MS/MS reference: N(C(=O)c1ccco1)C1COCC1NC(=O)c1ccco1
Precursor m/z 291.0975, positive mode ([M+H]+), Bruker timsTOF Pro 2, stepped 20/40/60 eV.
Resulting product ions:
strong (>30%): 95.0137 273.0881 291.0989
medium (5-30%): 112.0403 162.0563 179.0827 180.0686
weak (<5%): 94.0296 108.0453 136.0406 150.0566 154.0508 161.0719 198.0773
Ion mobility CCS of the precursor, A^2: 161.4
